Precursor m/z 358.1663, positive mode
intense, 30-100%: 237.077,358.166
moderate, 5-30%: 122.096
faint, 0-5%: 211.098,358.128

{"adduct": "[M+H]+", "formula": "C21H19N5O", "fragments": "237.077 C13H9N4O+; 211.098 C12H11N4+; 122.096 C8H12N+", "smiles": "Cc1ccc(NC(=O)Nc2c(-c3ccncc3)nc3ccccn23)cc1C", "name": "1-(3,4-DIMETHYLPHENYL)-3-[2-(PYRIDIN-4-YL)IMIDAZO[1,2-A]PYRIDIN-3-YL]UREA", "instrument": "Orbitrap ID-X", "collision_energy": "NCE 20"}
